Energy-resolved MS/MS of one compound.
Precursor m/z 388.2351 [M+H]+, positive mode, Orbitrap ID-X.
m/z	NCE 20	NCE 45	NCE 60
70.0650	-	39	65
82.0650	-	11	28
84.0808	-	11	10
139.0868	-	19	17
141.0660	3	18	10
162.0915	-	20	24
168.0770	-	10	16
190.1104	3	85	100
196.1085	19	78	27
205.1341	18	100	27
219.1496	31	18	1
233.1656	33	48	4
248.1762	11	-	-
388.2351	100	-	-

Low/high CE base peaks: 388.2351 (C20H30N5O3+) / 190.1104 (C11H14N2O+).
1. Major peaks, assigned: 248.1762 C14H22N3O+, 233.1656 C14H21N2O+, 219.1496 C13H19N2O+, 205.1341 C12H17N2O+, 196.1085 C9H14N3O2+, 190.1104 C11H14N2O+, 168.0770 C7H10N3O2+, 162.0915 C10H12NO+
2. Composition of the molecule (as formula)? C20H29N5O3
3. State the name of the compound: urapidil
4. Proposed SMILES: COc1ccccc1N1CCN(CCCNc2cc(=O)n(C)c(=O)n2C)CC1
